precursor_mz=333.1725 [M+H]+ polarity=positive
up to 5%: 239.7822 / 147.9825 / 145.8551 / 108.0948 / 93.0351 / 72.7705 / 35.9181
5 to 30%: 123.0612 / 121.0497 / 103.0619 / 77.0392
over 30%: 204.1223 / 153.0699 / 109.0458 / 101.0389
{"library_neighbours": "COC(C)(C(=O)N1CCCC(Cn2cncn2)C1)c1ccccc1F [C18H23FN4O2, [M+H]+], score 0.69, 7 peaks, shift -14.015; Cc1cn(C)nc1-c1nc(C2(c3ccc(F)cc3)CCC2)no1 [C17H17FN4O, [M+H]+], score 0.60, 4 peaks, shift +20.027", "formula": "C17H21FN4O2", "smiles": "c1(C(C)(OC)C(=O)N2CCC(n3cncn3)CC2)ccccc1F", "instrument": "Bruker timsTOF Pro 2", "collision_energy": "60 eV", "ccs": "241.9"}
